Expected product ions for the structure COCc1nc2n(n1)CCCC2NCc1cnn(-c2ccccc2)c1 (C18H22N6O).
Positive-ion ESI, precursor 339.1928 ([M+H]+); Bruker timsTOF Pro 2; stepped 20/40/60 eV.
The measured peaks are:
Peak m/z	rel_int	Annotation
77.0386	7	C6H5+
103.0542	3
104.0500	4
117.0576	4
128.0502	10	C9H6N+
130.0657	10
140.0498	2	C10H6N+
142.0529	3	C9H6N2+
156.0684	3	C10H8N2+
157.0766	100	C10H9N2+
339.1921	2	C18H23N6O+
Collision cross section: 183.1
